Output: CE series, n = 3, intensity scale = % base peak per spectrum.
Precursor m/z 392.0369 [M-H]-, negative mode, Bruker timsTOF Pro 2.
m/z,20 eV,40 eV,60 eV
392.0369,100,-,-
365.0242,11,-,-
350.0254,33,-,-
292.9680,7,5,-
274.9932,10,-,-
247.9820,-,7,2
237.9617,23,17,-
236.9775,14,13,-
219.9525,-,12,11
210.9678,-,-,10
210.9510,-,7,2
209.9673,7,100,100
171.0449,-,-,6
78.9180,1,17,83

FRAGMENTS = 365.0242 C14H14BrN4O3-; 350.0254 C13H13BrN5O2-; 274.9932 C11H8BrN4-; 236.9775 C8H6BrN4-; 219.9525 C8H3BrN3-; 78.9180 Br-
FORMULA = C15H16BrN5O3
SMILES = CC(=O)N1CC(OCC(=O)Nc2cc(Br)ccc2-n2cncn2)C1
NAME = 2-[(1-acetylazetidin-3-yl)oxy]-N-[5-bromo-2-(1H-1,2,4-triazol-1-yl)phenyl]acetamide
